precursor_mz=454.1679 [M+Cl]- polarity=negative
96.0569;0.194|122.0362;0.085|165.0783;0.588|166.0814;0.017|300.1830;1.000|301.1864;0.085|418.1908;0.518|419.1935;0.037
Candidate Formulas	C17H27F2N5O5 (+1.1 ppm), C20H29N5O3S (-1.5 ppm), C15H27ClFN9O2 (+5.9 ppm), C16H28F2N7O2P (-6.0 ppm), C18H25F4N5O2 (+9.7 ppm); 110 CHNOPSFCl formulas within 10 ppm
Formula	C20H29N5O3S
Smiles	Cc1cc(NC(=O)CN(C)Cc2ccccc2N(C)C)n(C2CCS(=O)(=O)C2)n1
Instrument	Bruker timsTOF Pro 2
Collision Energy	20/40/60 eV combined
Ccs	211.2
